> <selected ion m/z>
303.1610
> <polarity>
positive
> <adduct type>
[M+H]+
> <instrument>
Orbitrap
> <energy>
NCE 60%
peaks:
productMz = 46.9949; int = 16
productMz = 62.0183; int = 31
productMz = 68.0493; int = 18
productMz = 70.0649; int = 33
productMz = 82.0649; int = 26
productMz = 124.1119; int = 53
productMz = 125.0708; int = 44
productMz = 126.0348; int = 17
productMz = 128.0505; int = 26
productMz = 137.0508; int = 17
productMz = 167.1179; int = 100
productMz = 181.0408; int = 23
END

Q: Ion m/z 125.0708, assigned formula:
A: C6H9N2O+
Q: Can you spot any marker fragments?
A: 70.0649 = pyrrolinium (proline/pyrrolidine immonium)
Q: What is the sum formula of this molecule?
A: C16H19FN4O
Q: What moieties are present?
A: amide; tertiary amine; pyridine; pyrrolidine; imidazole; aryl fluoride
Q: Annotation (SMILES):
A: CC1CN(C2CC2)CC1NC(=O)c1ncc2c(F)cccn12
